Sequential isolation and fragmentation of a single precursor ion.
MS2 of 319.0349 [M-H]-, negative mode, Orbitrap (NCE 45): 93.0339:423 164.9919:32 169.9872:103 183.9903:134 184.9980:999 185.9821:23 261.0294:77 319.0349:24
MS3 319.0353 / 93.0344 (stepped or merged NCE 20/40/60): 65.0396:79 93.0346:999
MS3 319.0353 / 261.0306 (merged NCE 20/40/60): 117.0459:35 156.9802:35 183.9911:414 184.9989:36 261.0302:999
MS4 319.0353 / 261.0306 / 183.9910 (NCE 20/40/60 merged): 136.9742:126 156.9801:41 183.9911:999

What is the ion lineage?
C15H9F2N2O2S-, minus C9H4F2N2OS gives C6H5O-
C15H9F2N2O2S-, minus C2H2O2 gives C13H7F2N2S-, minus C6H5 gives C7H2F2N2S-
{"formula": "C15H10F2N2O2S", "smiles": "O=C(COc1ccccc1)Nc1nc2c(F)cc(F)cc2s1"}
